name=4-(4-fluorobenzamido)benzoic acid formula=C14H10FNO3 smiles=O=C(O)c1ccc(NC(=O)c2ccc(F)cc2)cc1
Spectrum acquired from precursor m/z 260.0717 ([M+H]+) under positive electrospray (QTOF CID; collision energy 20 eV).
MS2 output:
Product m/z	Relative
95.029	0.02
120.045	0.07
123.024	1.00
164.035	0.06
216.082	0.13
242.061	0.04
260.072	0.79
